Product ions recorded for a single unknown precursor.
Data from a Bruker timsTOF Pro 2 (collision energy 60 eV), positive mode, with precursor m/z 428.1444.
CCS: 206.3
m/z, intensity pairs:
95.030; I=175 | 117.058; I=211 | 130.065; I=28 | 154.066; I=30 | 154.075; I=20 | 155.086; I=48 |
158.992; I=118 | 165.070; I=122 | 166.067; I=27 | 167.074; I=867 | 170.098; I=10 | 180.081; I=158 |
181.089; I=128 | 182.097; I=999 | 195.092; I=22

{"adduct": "[M+H]+", "formula": "C22H22FN3O3S", "rdbe": "13", "smiles": "CN(CC(=O)N1CC=C(c2c[nH]c3ccccc23)CC1)S(=O)(=O)c1ccc(F)cc1"}
